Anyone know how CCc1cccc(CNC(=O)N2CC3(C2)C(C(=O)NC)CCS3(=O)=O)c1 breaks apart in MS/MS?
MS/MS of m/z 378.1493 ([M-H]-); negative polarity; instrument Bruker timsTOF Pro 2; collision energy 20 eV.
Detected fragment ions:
mz <- c(132.0828, 136.0781, 153.1034, 200.0370, 217.0658, 218.0626, 243.0455, 378.1514)
abundance <- c(0.03, 0.06, 0.03, 0.04, 1.00, 0.03, 0.11, 0.09)
Ion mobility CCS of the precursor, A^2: 187.3
